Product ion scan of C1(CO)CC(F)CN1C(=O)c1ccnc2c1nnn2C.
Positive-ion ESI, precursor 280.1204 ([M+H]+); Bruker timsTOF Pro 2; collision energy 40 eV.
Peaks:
strong (>30%): 78.034 [C5H4N+] 102.072 [C5H9FN+] 161.047
medium (5-30%): 80.050 [C5H6N+] 82.066 [C5H8N+] 105.046 133.044 262.111 [C12H13FN5O+]
CCS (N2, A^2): 156.8
